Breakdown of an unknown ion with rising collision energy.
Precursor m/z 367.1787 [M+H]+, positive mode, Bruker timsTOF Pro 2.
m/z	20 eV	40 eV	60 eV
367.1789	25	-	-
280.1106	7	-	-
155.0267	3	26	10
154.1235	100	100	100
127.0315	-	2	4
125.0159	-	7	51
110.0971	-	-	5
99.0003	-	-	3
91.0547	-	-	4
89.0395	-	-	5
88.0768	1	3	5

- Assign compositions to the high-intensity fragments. 155.0267 C8H8ClO+, 154.1235 C9H16NO+, 125.0159 C7H6Cl+
- Determine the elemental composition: C19H27ClN2O3
- SMILES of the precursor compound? COc1cccc(Cl)c1CNC(=O)CC1(N2CCOCC2)CCCC1
